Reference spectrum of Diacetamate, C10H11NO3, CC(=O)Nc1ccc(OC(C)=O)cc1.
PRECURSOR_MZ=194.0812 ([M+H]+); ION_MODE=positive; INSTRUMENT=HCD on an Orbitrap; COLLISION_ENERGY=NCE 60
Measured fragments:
big peaks [above 30% of base peak] at m/z 43.018 [C2H3O+]	65.039 [C5H5+]	110.060 [C6H8NO+]	111.044.
mid-size peaks [5-30%] at m/z 82.065 [C5H8N+]	92.050 [C6H6N+]	93.034 [C6H5O+].
small peaks [below 5%] at m/z 93.057 [C6H7N+]	109.052 [C6H7NO+].
